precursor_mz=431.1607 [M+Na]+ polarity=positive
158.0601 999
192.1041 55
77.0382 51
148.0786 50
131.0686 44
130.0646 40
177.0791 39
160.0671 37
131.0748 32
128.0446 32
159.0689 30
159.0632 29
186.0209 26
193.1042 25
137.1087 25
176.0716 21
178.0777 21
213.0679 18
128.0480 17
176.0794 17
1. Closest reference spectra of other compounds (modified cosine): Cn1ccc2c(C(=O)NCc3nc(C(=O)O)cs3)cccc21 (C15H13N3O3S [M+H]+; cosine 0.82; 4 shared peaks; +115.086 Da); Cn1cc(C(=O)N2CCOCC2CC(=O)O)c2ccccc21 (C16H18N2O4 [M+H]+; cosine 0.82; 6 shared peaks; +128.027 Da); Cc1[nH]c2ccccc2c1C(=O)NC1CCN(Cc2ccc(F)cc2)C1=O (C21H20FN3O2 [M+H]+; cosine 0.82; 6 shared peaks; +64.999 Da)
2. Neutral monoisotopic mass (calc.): 408.1685
3. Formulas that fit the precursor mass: C13H28N8O3S2 (-2.7 ppm), C13H25FN8O4S (+2.8 ppm), C23H24N2O5 (+7.2 ppm); 139 CHNOPSFCl formulas within 10 ppm
4. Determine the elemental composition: C23H24N2O5
5. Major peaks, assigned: 192.1041 C11H14NO2+, 158.0601 C10H8NO+, 77.0382 C6H5+
6. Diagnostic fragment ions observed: 77.0382 = phenyl
7. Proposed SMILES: COc1cc2c(cc1OC)C(CC(=O)O)N(C(=O)c1cn(C)c3ccccc13)CC2
8. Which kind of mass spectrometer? Bruker timsTOF Pro 2
9. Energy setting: 60 eV
10. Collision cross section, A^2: 213.5
